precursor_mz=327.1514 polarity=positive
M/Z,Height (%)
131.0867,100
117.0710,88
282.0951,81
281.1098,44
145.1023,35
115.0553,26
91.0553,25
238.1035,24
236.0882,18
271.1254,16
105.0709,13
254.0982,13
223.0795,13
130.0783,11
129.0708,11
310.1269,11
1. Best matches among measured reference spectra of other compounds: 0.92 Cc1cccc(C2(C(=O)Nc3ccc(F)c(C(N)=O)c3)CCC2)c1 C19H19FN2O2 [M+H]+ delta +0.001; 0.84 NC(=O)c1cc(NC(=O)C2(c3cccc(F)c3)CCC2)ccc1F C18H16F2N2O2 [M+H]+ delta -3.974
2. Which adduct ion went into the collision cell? [M+H]+
3. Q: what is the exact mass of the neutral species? 326.1431
4. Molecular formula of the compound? C19H19FN2O2
5. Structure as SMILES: Cc1ccccc1C1(C(=O)Nc2ccc(F)c(C(N)=O)c2)CCC1
6. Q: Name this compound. 2-fluoro-5-[1-(2-methylphenyl)cyclobutaneamido]benzamide
7. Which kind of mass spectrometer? Bruker timsTOF Pro 2
8. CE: 40 eV
